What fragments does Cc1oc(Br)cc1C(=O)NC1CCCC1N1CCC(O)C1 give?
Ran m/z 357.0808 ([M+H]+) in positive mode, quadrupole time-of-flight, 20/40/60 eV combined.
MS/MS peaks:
ABUNDANT (>30%):
186.939 203.966 270.013 357.082
LESS ABUNDANT (5-30%):
116.934 124.040
LOW ABUNDANCE (<5%):
125.048 132.965 154.124 158.944
